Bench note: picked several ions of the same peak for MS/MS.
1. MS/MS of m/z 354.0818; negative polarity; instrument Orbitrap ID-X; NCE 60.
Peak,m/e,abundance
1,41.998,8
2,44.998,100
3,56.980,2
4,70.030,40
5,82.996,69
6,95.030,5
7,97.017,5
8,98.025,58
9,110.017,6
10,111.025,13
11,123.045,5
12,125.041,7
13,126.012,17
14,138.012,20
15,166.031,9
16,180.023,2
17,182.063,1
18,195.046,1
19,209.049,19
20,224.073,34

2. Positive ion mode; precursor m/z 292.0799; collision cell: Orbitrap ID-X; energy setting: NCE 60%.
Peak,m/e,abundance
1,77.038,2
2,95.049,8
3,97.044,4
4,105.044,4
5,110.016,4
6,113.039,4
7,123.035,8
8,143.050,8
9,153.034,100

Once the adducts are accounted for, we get 309.0836 from 354.0818 as [M+HCOO]-; 309.0832 from 292.0799 as [M+H-H2O]+.
FORMULA: C15H16FNO3S
FRAGMENTS: from the [M+HCOO]- precursor, 224.073 C11H11FNO3-, 138.012 C7H3FO2-, 98.025 C4H4NO2-, 82.996 C4H3S-, 70.030 C3H4NO-
SMILES: COc1ccc(C(=O)NCC(C)(O)c2cccs2)cc1F
